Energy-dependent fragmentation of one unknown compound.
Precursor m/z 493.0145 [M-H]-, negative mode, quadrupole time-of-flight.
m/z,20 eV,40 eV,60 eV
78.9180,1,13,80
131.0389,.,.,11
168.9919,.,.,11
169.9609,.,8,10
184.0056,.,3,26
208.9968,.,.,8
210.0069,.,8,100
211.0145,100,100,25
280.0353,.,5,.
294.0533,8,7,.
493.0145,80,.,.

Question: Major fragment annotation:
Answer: 211.0145 C9H5F2N2S-, 78.9180 Br-
Question: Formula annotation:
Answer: C20H17BrF2N4O2S
Question: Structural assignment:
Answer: CN(CC(=O)Nc1nc(-c2ccc(F)c(F)c2)cs1)CC(=O)Nc1ccccc1Br
Question: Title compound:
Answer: 2-({[(2-bromophenyl)carbamoyl]methyl}(methyl)amino)-N-[4-(3,4-difluorophenyl)-1,3-thiazol-2-yl]acetamide
